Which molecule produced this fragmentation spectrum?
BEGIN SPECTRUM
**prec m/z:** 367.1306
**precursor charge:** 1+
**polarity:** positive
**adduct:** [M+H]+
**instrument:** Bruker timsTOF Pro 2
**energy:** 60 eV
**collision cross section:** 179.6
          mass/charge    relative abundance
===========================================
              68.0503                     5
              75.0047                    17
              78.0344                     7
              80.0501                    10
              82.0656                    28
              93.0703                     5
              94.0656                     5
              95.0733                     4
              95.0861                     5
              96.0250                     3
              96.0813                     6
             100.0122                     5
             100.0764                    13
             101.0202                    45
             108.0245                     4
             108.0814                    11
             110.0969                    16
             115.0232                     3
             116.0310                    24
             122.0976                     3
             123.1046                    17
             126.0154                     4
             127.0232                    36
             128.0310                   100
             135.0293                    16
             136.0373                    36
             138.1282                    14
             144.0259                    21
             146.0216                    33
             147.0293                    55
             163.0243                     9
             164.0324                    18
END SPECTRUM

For [M+H]+ the neutral molecule weighs 367.1306 - 1.0073 = 366.1233.
We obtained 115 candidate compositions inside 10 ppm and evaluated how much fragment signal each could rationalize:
C14H20F2N2O7 -1.5 ppm, 100%
C13H15F5N6O +1.6 ppm, 100%
C15H21F3N2O3S +2.3 ppm, 100%
NOTE: C15H21F3N2O3S and C14H20F2N2O7 tie on coverage -> reporting C15H21F3N2O3S (+2.3 ppm, RDBE 5)
Product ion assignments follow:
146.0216 C6H3F3N+, loss of C9H19NO3S
128.0310 C6H4F2N+, loss of C9H18FNO3S
123.1046 C8H13N+, loss of C7H9F3NO3S
110.0969 C7H12N+, loss of C8H10F3NO3S
82.0656 C5H8N+, loss of C10H14F3NO3S
Rough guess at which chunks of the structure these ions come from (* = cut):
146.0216 *c1ccc(C(F)(F)F)nc1
Formula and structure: C15H21F3N2O3S; CC(C)(C)C1CCN(S(=O)(=O)c2ccc(C(F)(F)F)nc2)CC1O
